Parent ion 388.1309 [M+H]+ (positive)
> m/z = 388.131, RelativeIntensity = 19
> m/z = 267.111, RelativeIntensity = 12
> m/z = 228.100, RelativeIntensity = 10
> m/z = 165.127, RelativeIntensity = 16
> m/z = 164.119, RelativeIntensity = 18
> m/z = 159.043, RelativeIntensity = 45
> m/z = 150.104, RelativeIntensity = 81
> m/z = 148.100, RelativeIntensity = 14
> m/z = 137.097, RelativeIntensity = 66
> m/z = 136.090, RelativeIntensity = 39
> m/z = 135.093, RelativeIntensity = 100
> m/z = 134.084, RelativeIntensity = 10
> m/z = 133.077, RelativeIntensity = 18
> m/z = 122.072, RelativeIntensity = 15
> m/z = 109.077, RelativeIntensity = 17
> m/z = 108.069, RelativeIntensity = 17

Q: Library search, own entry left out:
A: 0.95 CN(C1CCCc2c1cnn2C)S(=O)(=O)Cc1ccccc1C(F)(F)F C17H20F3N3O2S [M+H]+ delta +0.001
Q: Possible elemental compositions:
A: C10H20F3N9S2 (+0.3 ppm), C17H20F3N3O2S (+2.0 ppm), C17H15F2N7O2 (-4.9 ppm), C18H19FN5O2P (-6.2 ppm), C15H28ClFNO3PS (+9.3 ppm); 127 CHNOPSFCl formulas within 10 ppm
Q: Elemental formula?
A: C17H20F3N3O2S
Q: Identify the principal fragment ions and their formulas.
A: 159.043 C8H6F3+; 134.084 C8H10N2+; 108.069 C6H8N2+
Q: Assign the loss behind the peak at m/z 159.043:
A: C9H15N3O2S
Q: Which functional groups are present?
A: sulfonamide; benzene ring; pyrazole; trifluoromethyl
Q: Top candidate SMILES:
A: CN(C1CCCc2c1cnn2C)S(=O)(=O)Cc1cccc(C(F)(F)F)c1
Q: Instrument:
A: Bruker timsTOF Pro 2
Q: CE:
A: 40 eV
Q: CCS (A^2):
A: 176.8
